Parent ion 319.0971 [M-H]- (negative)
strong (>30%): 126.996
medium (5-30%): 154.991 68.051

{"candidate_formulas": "C7H19Cl2FN8O (+0.3 ppm), C15H17ClN4O2 (+1.2 ppm), C8H19F2N4O5P (-5.4 ppm); 71 CHNOPSFCl formulas within 10 ppm", "formula": "C15H17ClN4O2", "fragments": "126.996 C6H4ClO-; 68.051 C4H6N-", "smiles": "CCn1nncc1C(=O)NC1CCCOc2c(Cl)cccc21", "instrument": "Bruker timsTOF Pro 2", "collision_energy": "60 eV", "ccs": "174.8"}
